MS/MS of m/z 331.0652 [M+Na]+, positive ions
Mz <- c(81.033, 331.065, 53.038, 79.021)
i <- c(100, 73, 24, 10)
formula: C15H17ClN2OS
class: Azoles / Thiazoles
groups: amide; benzene ring; thiazole; aryl chloride
smiles: CCCC(=O)NCCc1csc(-c2ccc(Cl)cc2)n1
name: Azoramide
instrument: Orbitrap ID-X
collision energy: NCE 20/30/60 merged
